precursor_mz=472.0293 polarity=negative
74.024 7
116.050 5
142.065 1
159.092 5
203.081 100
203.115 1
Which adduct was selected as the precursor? [M-H]-
Possible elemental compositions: C22H17Cl2N3O3S (-0.4 ppm), C13H19ClF3NO10S (-1.0 ppm), C13H21ClN5O6PS2 (+1.3 ppm), C11H19Cl2F2N5O7S (+3.3 ppm); 213 CHNOPSFCl formulas within 5 ppm
Candidate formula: C22H17Cl2N3O3S
Assigned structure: O=C(Cc1csc(-c2c(Cl)cccc2Cl)n1)NC(Cc1c[nH]c2ccccc12)C(=O)O
Instrument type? Orbitrap ID-X
Collision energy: 30% (normalized)
